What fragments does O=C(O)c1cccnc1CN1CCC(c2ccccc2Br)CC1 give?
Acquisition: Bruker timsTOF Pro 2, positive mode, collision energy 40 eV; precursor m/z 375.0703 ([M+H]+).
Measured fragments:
strong (>30%): 252.0387 [C12H15BrN+]
medium (5-30%): 70.0658 [C4H8N+] 94.0653 [C6H8N+] 129.0704 [C10H9+] 130.0782 [C10H10+] 136.0396 [C7H6NO2+] 329.0650 [C17H18BrN2+] 331.0817 [C17H20BrN2+] 375.0714 [C18H20BrN2O2+]
weak (<5%): 147.0561 [C8H7N2O+] 147.0919 [C9H11N2+]
Ion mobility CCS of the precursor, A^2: 181.9
